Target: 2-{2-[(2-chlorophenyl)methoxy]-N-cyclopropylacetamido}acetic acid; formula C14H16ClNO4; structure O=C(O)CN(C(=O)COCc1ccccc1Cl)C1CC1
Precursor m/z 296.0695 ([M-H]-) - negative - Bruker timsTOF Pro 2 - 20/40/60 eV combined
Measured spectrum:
72.044 32
92.050 3
111.000 2
112.076 69
114.055 76
125.016 35
153.011 2
154.050 2
170.046 7
171.053 5
296.070 100
CCS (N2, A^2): 169.2
